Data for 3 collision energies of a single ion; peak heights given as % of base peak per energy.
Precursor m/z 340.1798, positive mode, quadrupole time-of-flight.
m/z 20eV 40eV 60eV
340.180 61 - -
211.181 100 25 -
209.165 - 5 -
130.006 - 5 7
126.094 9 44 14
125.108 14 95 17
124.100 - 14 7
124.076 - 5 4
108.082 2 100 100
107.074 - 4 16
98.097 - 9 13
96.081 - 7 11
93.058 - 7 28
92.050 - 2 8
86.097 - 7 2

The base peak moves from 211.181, C12H23N2O+, at the lowest energy to 108.082, C7H10N+, at the highest.
adduct	[M+H]+
formula	C17H26ClN3O2
smiles	CCC(C)(COc1ncccc1Cl)NC(=O)C1CCN(C)CC1
